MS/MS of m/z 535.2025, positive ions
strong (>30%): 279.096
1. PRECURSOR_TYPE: [2M+Na]+
2. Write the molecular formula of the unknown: C11H16N2O5
3. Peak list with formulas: 279.096 C11H16N2NaO5+
4. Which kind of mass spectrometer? Bruker timsTOF Pro 2
5. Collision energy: stepped 20/40/60 eV
6. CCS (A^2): 208.9
